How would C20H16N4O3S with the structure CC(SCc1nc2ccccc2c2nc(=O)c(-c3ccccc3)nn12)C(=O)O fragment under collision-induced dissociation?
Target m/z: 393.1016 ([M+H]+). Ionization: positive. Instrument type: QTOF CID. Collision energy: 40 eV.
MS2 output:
#Mass,RA,label
185.0590,0.42,
216.0234,0.33,
244.0547,0.66,
257.0829,0.58,C16H9N4+
258.0899,0.33,
259.0983,1.00,C16H11N4+
261.1138,0.32,C16H13N4+
288.1013,0.55,
CCS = 186.0
